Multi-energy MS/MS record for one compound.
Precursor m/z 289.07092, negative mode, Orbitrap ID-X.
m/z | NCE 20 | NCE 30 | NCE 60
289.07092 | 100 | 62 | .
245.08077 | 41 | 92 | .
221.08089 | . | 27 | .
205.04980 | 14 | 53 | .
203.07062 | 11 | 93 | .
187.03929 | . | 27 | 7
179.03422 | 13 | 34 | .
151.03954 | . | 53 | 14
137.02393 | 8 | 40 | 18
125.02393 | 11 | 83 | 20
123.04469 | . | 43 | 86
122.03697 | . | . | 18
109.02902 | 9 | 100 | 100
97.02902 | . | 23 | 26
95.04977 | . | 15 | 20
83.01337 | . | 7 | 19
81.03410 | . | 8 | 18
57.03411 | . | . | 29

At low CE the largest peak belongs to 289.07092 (C15H13O6-); by high CE, 109.02902 (C6H5O2-) is largest.
Adduct	[M-H]-
Fragments	245.08077 C14H13O4-, 221.08089 C12H13O4-, 203.07062 C12H11O3-, 179.03422 C9H7O4-, 151.03954 C8H7O3-, 137.02393 C7H5O3-, 125.02393 C6H5O3-, 123.04469 C7H7O2-
Formula	C15H14O6
Smiles	Oc1cc(C2Oc3cc(O)cc(O)c3CC2O)ccc1O
Reported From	Camellia sinensis, Vitis vinifera, Malus pumila, Malus domestica and others
